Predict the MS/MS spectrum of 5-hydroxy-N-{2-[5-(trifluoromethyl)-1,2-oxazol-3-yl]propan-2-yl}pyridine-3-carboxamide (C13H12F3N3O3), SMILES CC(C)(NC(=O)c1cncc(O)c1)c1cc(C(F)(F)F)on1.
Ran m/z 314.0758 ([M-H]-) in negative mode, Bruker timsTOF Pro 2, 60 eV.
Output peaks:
| m/z | rel. int. |
|---|---|
| 65.9996 | 100 |
| 68.9959 | 22 |
| 93.0220 | 17 |
| 94.0304 | 36 |
| 119.0246 | 4 |
| 136.0007 | 59 |
| 143.0252 | 2 |
| 161.0360 | 6 |
